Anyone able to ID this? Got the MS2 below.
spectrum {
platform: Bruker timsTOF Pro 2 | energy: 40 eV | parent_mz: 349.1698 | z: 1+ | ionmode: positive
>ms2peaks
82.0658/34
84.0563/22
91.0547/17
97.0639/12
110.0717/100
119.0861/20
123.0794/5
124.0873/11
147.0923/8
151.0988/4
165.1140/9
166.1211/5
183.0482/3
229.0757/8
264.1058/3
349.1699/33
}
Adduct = [M+H]+
Neutral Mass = 348.1620
Precursor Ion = C17H25N4O2S+
Fragments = 165.1140 C8H13N4+, 151.0988 C7H11N4+, 124.0873 C6H10N3+, 119.0861 C9H11+, 110.0717 C5H8N3+, 91.0547 C7H7+, 84.0563 C3H6N3+, 82.0658 C5H8N+
Formula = C17H24N4O2S
Smiles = CCCc1ccc(S(=O)(=O)N2CCC(c3nncn3C)CC2)cc1
